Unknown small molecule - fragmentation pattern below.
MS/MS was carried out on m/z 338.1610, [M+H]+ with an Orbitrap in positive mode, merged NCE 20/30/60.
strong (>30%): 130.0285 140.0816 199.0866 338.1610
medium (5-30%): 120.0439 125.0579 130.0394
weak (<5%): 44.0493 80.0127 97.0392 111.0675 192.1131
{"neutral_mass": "337.1539", "precursor_ion": "C18H20N5O2+", "formula": "C18H19N5O2", "rdbe": "12", "smiles": "CN(C)c1ccc(OC2CCN(C(=O)c3cccc(C#N)c3)C2)nn1"}
